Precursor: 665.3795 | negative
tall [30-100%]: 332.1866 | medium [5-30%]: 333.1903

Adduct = [2M-H]-
Neutral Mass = 333.1940
Formula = C19H27NO4
Instrument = Bruker timsTOF Pro 2
Collision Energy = 20 eV
Ccs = 260.0
